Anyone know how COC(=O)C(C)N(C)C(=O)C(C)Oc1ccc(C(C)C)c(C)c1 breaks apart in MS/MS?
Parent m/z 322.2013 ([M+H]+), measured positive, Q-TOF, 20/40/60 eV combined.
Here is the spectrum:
strong (>30%): 105.071 118.087 177.128
medium (5-30%): 79.056 91.056 107.087 116.070 133.102 135.081 144.102 290.175 322.202
weak (<5%): 77.040 103.055 117.071 121.065
